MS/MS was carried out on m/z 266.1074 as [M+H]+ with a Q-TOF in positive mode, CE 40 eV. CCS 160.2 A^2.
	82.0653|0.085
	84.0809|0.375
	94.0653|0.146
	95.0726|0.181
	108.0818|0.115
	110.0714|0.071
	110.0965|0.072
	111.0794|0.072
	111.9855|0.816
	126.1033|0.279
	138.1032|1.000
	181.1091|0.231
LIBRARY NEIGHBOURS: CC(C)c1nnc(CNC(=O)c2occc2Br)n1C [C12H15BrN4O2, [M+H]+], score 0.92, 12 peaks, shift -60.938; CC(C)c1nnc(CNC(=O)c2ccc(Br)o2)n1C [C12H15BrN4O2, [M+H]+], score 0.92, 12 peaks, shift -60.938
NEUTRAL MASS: 265.0997
CANDIDATE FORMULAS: C11H15N5OS (+1.5 ppm), C8H16FN5O2S (-2.8 ppm), C6H10F3N9 (-3.8 ppm), C10H19NO5S (+6.5 ppm), C12H16N3O2P (+8.0 ppm); 17 CHNOPSFCl formulas within 10 ppm
FORMULA: C11H15N5OS
FRAGMENTS: 181.1091 C8H13N4O+, 138.1032 C7H12N3+, 126.1033 C6H12N3+, 111.9855 C4H2NOS+, 110.0714 C5H8N3+
RDBE: 7
GROUPS: amide, thiazole
SMILES: CC(C)c1nnc(CNC(=O)c2cscn2)n1C
